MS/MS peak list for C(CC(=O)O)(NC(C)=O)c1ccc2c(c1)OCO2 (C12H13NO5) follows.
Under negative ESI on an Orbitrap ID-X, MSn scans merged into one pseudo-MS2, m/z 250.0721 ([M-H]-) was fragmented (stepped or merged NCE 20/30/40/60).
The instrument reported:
250.071:60[C12H12NO5-] 208.061:37[C10H10NO4-] 147.045:7[C9H7O2-] 135.045:8[C8H7O2-] 117.035:30[C8H5O-] 89.040:20[C7H5-] 58.029:100[C2H4NO-] 41.998:40[CNO-]
